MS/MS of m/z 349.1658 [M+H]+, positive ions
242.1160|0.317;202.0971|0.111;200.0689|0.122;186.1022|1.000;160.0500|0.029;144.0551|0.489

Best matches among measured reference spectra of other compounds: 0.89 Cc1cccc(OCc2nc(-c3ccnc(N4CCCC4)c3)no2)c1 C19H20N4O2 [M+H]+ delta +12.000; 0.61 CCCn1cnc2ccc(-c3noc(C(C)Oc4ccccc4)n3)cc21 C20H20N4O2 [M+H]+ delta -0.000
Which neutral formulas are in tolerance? C20H20N4O2 (-0.3 ppm), C12H22ClFN8O (-1.1 ppm), C15H21ClN8 (+2.2 ppm); 31 CHNOPSFCl formulas within 5 ppm
Identify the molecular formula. C20H20N4O2
Can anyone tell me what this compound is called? 5-{5-[(3-METHYLPHENOXY)METHYL]-1,2,4-OXADIAZOL-3-YL}-1-PROPYL-1H-1,3-BENZODIAZOLE
Compound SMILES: CCCn1cnc2cc(-c3noc(COc4cccc(C)c4)n3)ccc21
Which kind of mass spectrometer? Orbitrap ID-X
CE: NCE 60%
